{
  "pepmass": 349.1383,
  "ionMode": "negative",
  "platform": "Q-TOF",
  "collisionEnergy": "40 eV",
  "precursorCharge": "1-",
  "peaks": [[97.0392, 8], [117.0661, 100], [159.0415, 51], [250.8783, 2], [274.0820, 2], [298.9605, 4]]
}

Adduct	[M+HCOO]-
Formula	C14H19F3N2O2
Fragments	117.0661 C4H9N2O2-; 97.0392 C4H5N2O-
Smiles	CC(CO)NC(=O)NC(C)Cc1ccccc1C(F)(F)F
